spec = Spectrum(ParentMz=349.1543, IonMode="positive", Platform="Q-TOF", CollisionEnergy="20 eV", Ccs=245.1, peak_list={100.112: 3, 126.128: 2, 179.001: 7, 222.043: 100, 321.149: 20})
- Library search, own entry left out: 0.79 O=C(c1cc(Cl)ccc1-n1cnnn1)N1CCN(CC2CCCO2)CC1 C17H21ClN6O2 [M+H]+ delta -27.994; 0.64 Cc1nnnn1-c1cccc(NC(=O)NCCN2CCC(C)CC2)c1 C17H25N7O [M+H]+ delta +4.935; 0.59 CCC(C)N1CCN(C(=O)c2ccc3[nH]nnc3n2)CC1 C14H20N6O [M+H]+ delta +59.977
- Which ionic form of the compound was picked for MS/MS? [M+H]+
- Neutral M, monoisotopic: 348.1465
- Best-fit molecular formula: C16H21ClN6O
- Output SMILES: CC1CCCCN1CCNC(=O)c1ccc(-n2cnnn2)cc1Cl
